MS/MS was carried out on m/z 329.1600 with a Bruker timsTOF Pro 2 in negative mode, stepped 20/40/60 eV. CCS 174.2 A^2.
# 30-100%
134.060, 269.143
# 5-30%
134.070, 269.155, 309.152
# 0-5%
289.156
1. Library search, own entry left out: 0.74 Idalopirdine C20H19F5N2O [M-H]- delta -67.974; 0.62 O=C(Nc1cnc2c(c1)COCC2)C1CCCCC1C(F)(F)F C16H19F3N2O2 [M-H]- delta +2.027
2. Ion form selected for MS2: [M-H]-
3. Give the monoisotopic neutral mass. 330.1667
4. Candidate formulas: C15H21F3N4O (+1.6 ppm), C13H26N6S2 (+3.8 ppm), C12H22N6O5 (+6.4 ppm), C10H22N10OS (-7.9 ppm), C15H26F4OS (+9.8 ppm); 42 CHNOPSFCl formulas within 10 ppm
5. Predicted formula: C15H21F3N4O
6. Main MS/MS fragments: 309.152 C15H19F2N4O-, 269.155 C13H19F2N4-, 134.070 C7H8N3-
7. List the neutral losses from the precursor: FH (hydrogen fluoride) to 309.152
8. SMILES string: C1CCc2nnc(CCNC(=O)C3CCCCC3C(F)(F)F)n21
